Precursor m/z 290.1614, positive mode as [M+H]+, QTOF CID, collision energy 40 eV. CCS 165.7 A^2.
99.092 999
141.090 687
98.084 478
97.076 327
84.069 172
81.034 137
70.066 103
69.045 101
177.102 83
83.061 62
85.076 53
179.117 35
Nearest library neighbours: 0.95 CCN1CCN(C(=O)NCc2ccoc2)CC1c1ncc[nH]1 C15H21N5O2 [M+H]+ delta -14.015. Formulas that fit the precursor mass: C14H19N5O2 (+0.9 ppm), C11H20FN5O3 (-3.1 ppm), C13H23NO6 (+5.5 ppm); 12 CHNOPSFCl formulas within 10 ppm. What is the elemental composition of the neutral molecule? C14H19N5O2. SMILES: CN1CCN(C(=O)NCc2ccoc2)CC1c1ncc[nH]1.
